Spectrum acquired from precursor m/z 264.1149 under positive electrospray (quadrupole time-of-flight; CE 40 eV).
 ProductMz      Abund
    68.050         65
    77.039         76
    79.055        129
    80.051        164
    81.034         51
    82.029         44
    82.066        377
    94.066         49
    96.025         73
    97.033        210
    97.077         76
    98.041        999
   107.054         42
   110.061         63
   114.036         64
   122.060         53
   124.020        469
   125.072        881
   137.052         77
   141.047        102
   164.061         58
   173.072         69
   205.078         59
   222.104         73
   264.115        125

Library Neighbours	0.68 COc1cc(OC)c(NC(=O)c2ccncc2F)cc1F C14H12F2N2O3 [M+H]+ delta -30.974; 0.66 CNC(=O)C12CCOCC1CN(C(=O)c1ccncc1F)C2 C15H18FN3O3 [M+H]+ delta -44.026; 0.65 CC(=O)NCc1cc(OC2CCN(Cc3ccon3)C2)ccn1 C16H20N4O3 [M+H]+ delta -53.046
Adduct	[M+H]+
Formula	C13H14FN3O2
Fragments	125.072 C6H9N2O+; 124.020 C6H3FNO+; 98.041 C5H5FN+
Rdbe	8
Smiles	C1CC2CC(=O)NCC1N2C(=O)c1ccncc1F
